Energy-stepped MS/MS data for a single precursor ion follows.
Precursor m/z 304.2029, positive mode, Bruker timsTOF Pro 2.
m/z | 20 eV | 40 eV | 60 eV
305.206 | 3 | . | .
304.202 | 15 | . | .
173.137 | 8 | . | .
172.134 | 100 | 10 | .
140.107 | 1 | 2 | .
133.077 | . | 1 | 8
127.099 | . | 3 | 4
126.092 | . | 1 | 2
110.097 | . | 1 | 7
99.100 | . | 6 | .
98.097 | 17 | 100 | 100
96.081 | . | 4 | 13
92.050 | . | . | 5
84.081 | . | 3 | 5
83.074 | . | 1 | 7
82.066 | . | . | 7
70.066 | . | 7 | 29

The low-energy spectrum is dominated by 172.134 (C9H18NO2+), the high-energy spectrum by 98.097 (C6H12N+).
Q: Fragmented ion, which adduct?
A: [M+H]+
Q: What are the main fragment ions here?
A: 172.134 C9H18NO2+; 98.097 C6H12N+; 96.081 C6H10N+; 70.066 C4H8N+
Q: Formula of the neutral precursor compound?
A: C17H25N3O2
Q: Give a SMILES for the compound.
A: COCC(O)CN1CCC(n2c(C)nc3ccccc32)CC1
